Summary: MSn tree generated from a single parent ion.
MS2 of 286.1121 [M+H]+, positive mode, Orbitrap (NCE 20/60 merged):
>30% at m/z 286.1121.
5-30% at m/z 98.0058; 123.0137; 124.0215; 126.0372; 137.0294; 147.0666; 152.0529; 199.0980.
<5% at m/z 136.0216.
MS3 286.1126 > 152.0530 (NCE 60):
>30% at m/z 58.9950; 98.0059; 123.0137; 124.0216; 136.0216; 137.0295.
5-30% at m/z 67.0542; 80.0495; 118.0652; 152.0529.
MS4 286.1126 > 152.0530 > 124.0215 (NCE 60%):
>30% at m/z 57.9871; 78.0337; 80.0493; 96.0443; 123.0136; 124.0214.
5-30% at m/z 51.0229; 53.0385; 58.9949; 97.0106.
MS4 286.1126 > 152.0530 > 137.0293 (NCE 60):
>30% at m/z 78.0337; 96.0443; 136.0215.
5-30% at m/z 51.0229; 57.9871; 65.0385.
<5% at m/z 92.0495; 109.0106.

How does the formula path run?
C14H16N5S+ -(C6H6N4)-> C8H10NS+ -(C2H4)-> C6H6NS+
C14H16N5S+ -(C6H6N4)-> C8H10NS+ -(CH3)-> C7H7NS+
{"formula": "C14H15N5S", "smiles": "c1csc(C2CCN(c3ncnc4[nH]ccc34)CC2)n1"}
